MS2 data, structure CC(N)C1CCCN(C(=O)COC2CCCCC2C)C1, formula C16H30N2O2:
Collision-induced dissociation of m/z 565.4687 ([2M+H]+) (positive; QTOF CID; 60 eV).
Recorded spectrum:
big peaks, over 30%: 187.1459 [C9H19N2O2+]
mid-size peaks, 5 to 30%: 97.1021 [C7H13+], 112.1120 [C7H14N+], 170.1183 [C9H16NO2+], 283.2391 [C16H31N2O2+]
